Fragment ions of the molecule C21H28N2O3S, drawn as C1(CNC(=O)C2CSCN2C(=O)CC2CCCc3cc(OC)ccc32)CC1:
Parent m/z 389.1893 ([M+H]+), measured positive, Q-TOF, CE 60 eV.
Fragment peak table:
high, >30%: m/z 161.0972
mid, 5-30%: m/z 146.0736, 91.0555, 88.0228, 121.0658, 119.0506
low, <5%: m/z 107.0501, 131.0501, 129.0710, 105.0709, 131.0864, 130.0777
